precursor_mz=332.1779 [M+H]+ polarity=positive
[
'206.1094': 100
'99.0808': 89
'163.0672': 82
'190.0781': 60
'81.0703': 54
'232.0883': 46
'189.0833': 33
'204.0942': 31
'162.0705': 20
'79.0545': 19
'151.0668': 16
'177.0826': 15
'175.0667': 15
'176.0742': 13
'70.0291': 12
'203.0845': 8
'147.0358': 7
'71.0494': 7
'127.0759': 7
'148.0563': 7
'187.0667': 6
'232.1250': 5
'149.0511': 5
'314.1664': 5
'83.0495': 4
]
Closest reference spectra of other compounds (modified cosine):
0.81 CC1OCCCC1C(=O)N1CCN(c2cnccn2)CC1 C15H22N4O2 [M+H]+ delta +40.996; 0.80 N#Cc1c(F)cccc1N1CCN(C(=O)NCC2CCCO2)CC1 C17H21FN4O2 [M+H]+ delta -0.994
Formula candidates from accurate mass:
C11H22FN9S (+1.0 ppm), C18H22FN3O2 (+3.1 ppm), C10H21N9O4 (-3.1 ppm), C13H22F5N3O (+7.0 ppm); 36 CHNOPSFCl formulas within 10 ppm
What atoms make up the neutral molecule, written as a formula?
C18H22FN3O2
Putative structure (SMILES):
CC1OCCCC1C(=O)N1CCN(c2cccc(F)c2C#N)CC1
MS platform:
Bruker timsTOF Pro 2
Energy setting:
40 eV
CCS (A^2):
176.0
